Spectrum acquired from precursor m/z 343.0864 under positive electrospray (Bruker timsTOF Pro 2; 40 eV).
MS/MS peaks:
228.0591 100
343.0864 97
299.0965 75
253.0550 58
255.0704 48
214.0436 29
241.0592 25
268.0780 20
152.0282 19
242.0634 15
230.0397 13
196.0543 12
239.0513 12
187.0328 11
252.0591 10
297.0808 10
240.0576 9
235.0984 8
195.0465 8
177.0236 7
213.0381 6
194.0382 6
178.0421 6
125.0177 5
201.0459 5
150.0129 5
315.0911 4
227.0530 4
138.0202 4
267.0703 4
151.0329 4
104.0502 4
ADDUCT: [M+H]+
NEUTRAL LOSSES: CO2 (carbon dioxide) to 299.0965
FORMULA: C16H14N4O3S
SMILES: O=C(O)C1COCCN1c1ncnc2c(-c3ccccc3)nsc12
NAME: 4-{3-phenyl-[1,2]thiazolo[4,5-d]pyrimidin-7-yl}morpholine-3-carboxylic acid
